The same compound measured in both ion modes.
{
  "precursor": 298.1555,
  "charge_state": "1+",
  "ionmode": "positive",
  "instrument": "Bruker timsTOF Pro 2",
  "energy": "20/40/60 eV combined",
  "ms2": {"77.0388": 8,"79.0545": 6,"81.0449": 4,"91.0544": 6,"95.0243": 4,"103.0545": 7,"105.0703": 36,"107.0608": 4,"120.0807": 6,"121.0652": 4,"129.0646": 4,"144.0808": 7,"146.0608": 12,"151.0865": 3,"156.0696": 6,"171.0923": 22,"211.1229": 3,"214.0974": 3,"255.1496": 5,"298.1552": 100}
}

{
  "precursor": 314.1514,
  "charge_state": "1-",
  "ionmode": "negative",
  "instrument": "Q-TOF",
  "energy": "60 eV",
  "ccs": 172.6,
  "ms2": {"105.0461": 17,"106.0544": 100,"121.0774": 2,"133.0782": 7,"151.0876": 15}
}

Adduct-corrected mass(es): 315.1588 from 298.1555 as [M+H-H2O]+, 315.1587 from 314.1514 as [M-H]-.
1. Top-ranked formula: C17H21N3O3
2. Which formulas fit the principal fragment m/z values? from the [M-H]- precursor, 151.0876 C8H11N2O-; 133.0782 C8H9N2-; 106.0544 C6H6N2-; 105.0461 C6H5N2-
3. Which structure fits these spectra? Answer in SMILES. O=C(NCc1cccc(CO)c1)C1CCCOC1c1cn[nH]c1
